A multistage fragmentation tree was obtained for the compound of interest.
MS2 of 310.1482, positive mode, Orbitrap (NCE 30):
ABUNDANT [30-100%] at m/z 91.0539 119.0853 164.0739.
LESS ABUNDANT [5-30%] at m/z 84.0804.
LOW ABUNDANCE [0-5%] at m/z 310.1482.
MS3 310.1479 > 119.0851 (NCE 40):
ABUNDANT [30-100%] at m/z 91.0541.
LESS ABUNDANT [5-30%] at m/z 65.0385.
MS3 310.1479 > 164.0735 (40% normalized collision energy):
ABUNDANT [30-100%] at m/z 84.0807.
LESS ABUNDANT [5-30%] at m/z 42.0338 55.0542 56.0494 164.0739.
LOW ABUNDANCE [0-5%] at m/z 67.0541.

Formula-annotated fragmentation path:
C16H24NO3S+ -(C7H13NO3S)-> C9H11+
C16H24NO3S+ -(C10H10O)-> C6H14NO2S+
{"adduct": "[M+H]+", "formula": "C16H23NO3S", "smiles": "CCC(C(=O)N1CCC(S(C)(=O)=O)CC1)c1ccccc1"}
